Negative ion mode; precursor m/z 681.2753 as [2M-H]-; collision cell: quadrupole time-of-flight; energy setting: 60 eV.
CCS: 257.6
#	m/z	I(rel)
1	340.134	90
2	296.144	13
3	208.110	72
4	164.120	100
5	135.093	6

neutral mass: 341.1409
formula: C15H23N3O4S
groups: carboxylic acid; sulfonamide; piperidine; imidazole
smiles: C1(CS(=O)(=O)N2CCC(c3nc(C)c(C(=O)O)[nH]3)CC2)CCC1
